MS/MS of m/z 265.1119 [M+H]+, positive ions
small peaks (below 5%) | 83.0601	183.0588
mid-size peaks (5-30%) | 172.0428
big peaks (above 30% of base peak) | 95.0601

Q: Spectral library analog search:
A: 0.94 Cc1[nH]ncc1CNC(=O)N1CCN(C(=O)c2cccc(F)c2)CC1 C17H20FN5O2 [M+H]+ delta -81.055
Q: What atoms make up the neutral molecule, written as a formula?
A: C12H16N4OS
Q: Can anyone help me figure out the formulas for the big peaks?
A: 95.0601 C5H7N2+
Q: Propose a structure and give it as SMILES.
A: CC(C)c1nc(C(=O)NCc2cnn(C)c2)cs1
Q: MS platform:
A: Orbitrap ID-X
Q: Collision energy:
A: NCE 30
